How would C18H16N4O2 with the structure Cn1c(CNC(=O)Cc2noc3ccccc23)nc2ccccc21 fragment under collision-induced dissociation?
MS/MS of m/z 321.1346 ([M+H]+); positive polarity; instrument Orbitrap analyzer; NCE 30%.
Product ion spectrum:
large [30-100%]: [145.0759 [C9H9N2+]	162.1025 [C9H12N3+]]
medium [5-30%]: [160.0392 [C9H6NO2+]	188.0819 [C10H10N3O+]	321.1345 [C18H17N4O2+]]
